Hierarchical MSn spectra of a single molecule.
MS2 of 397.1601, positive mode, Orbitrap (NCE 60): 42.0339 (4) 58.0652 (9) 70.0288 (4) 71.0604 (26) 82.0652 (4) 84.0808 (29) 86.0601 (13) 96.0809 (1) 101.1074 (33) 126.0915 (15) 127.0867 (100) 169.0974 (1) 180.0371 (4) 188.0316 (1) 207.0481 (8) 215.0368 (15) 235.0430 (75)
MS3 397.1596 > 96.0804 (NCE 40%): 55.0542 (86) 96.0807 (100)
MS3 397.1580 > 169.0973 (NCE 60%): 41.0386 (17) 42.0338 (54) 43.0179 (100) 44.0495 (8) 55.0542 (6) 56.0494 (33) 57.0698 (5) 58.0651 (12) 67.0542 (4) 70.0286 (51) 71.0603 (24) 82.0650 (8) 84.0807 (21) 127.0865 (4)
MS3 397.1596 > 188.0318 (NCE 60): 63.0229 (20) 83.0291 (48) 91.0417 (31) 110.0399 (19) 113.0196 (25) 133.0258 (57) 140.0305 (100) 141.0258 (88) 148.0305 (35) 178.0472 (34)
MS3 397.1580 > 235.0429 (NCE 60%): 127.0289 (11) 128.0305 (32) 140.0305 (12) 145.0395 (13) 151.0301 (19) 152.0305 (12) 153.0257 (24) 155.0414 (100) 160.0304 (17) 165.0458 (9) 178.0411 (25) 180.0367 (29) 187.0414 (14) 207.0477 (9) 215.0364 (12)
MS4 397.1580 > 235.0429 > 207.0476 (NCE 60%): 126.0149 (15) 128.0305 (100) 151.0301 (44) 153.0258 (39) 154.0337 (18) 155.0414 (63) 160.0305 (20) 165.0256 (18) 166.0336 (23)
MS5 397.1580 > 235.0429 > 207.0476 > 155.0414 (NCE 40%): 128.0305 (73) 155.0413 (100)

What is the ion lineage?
C17H20F3N6O2+ -(C11H10F3N5O2)-> C6H10N+
C17H20F3N6O2+ -(C9H7F3N4)-> C8H13N2O2+
C17H20F3N6O2+ -(C7H15FN2O)-> C10H5F2N4O+ -(CO)-> C9H5F2N4+ -(C2N2)-> C7H5F2N2+
Ionization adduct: [M+H]+. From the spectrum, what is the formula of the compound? C17H19F3N6O2. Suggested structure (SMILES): C(F)(F)(F)c1cccnc1-n1ccc(NC(=O)N2CCN(C(C)=O)CC2C)n1.
